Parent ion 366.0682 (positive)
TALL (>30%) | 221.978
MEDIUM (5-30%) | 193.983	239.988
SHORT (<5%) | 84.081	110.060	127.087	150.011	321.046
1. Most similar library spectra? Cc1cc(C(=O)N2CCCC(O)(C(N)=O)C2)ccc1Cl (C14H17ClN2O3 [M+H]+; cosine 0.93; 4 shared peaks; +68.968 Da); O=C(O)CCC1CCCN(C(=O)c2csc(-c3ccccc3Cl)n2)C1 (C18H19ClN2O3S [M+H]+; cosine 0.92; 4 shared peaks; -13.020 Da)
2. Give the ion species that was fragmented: [M+H]+
3. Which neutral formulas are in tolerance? C16H16ClN3O3S (+2.3 ppm), C11H14ClF2N7OS (-7.6 ppm), C12H17F5NO2PS (-7.8 ppm), C14H15F3NO5P (-8.4 ppm); 135 CHNOPSFCl formulas within 10 ppm
4. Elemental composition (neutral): C16H16ClN3O3S
5. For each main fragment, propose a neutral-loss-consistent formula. 321.046 C15H14ClN2O2S+, 221.978 C10H5ClNOS+, 193.983 C9H5ClNS+
6. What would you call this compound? 1-[2-(3-chlorophenyl)-1,3-thiazole-4-carbonyl]-3-hydroxypiperidine-3-carboxamide
7. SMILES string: NC(=O)C1(O)CCCN(C(=O)c2csc(-c3cccc(Cl)c3)n2)C1
8. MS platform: Bruker timsTOF Pro 2
9. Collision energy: 40 eV
10. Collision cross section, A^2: 178.1
